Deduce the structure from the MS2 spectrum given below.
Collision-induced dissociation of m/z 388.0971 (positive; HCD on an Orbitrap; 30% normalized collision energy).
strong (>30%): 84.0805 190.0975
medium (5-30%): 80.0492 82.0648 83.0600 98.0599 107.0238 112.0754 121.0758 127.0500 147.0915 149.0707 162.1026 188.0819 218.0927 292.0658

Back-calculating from [M+H]+, 388.0971 - 1.0073 yields a neutral mass of 387.0898 Da.
Of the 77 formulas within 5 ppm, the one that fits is C18H15ClFN5O2 (0.0 ppm, RDBE 13).
Candidate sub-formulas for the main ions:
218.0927 C11H12N3O2+, loss of C7H4ClFN2
190.0975 C10H12N3O+, loss of C8H4ClFN2O
121.0758 C7H9N2+, loss of C11H7ClFN3O2
84.0805 C5H10N+, loss of C13H6ClFN4O2; tetrahydropyridinium (piperidine type)
82.0648 C5H8N+, loss of C13H8ClFN4O2
Q: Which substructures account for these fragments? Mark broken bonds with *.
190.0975 *C1CCN(c2oc(C)nc2C#N)CC1
84.0805 *C1CCN(*)CC1
82.0648 *C1CCN(*)CC1
Pretty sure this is Cc1nc(C#N)c(N2CCC(c3nc(-c4ccc(Cl)cc4F)no3)CC2)o1 - formula checks out as C18H15ClFN5O2.
